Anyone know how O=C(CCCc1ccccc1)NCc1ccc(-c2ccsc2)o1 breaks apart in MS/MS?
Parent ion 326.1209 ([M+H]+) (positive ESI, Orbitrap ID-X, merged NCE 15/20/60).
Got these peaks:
m/z, RA, ion
163.0211, 1000, C9H7OS+
91.0538, 155, C7H7+
135.0260, 124, C8H7S+
110.9896, 51, 
134.0182, 28, C8H6S+
147.0802, 22, C10H11O+
